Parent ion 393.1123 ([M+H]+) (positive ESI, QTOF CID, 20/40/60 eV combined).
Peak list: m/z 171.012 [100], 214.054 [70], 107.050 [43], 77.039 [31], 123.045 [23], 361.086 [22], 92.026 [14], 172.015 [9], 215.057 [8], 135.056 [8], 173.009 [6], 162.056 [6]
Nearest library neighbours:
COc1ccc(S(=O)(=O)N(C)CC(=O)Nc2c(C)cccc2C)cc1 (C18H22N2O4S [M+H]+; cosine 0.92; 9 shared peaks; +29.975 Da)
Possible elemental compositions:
C24H18F2OS (+1.0 ppm), C14H16F4N6OS (+2.0 ppm), C18H20N2O6S (+2.1 ppm), C19H21O7P (+6.5 ppm), C15H24N2O6S2 (-6.5 ppm); 179 CHNOPSFCl formulas within 10 ppm
Which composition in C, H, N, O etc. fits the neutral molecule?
C18H20N2O6S
Which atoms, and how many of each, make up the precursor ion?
C18H21N2O6S+
List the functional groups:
ester, amide, methoxy, sulfonamide, benzene ring
Which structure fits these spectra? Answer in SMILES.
COC(=O)c1ccccc1NC(=O)CN(C)S(=O)(=O)c1ccc(OC)cc1
